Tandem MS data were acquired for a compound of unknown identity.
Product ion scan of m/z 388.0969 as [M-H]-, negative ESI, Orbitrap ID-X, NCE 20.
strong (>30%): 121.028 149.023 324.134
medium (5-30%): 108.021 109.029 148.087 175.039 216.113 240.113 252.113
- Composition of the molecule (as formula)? C18H19N3O5S
- What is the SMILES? CC1Oc2ccccc2OC1C(=O)Nc1ccc2c(c1)N(C)S(=O)(=O)N2C
